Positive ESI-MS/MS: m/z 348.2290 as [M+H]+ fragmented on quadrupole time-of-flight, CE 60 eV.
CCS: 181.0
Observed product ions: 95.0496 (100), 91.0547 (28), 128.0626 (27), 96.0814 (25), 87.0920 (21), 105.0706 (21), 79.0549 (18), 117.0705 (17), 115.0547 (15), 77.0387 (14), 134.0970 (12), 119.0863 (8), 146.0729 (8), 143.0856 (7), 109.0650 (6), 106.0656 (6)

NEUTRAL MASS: 347.2209
FRAGMENTS: 128.0626 C10H8+, 117.0705 C9H9+, 105.0706 C8H9+, 96.0814 C6H10N+, 95.0496 C6H7O+, 91.0547 C7H7+, 87.0920 C4H11N2+, 79.0549 C6H7+
FORMULA: C19H29N3O3
RDBE: 7
GROUPS: amide, tertiary amine, piperazine, furan
SMILES: CC(=O)N1CCN(C(=O)CN2CCCCCC2c2ccc(C)o2)CC1
